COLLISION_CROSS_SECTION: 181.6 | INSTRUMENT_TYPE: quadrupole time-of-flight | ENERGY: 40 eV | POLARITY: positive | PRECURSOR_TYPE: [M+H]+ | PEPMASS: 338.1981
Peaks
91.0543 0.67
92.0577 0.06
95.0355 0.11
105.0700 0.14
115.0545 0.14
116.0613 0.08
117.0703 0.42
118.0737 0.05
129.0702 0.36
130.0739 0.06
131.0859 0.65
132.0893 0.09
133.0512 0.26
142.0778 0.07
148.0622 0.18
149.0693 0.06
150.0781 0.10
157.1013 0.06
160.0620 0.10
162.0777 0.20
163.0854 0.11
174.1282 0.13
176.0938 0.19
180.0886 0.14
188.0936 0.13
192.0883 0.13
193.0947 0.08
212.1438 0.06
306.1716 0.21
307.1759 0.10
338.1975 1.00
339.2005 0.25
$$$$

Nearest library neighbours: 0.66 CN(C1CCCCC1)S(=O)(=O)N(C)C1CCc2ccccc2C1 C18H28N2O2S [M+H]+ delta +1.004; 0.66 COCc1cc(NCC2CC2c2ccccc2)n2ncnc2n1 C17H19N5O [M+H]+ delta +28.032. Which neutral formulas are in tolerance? C16H32FNOS2 (-0.3 ppm), C19H23N5O (+1.7 ppm), C11H27N7O3S (+3.6 ppm), C14H23F4N5 (+5.5 ppm), C18H27NO5 (+5.6 ppm); 23 CHNOPSFCl formulas within 10 ppm. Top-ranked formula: C19H23N5O. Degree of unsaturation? 11. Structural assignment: COCc1cc(N2CCCC(c3ccccc3)CC2)n2ncnc2n1. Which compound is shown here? 1-[5-(methoxymethyl)-[1,2,4]triazolo[1,5-a]pyrimidin-7-yl]-4-phenylazepane.
